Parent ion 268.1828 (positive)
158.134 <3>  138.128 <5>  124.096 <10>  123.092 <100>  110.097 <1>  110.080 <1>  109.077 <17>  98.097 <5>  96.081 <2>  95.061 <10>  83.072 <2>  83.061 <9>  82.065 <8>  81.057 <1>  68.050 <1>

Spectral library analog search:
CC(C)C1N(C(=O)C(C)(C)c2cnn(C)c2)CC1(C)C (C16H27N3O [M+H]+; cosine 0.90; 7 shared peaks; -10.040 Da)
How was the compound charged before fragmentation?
[M+H]+
If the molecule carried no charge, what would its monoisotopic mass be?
267.1747
Deduce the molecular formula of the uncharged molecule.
C14H22FN3O
Formula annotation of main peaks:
138.128 C9H16N+, 98.097 C6H12N+, 83.061 C4H7N2+, 82.065 C5H8N+
Equivalents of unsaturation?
5
Q: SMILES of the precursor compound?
Cn1cc(C(C)(C)C(=O)N2CCCC(C)(F)C2)cn1
MS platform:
Bruker timsTOF Pro 2
CE:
40 eV
Collision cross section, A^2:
164.6
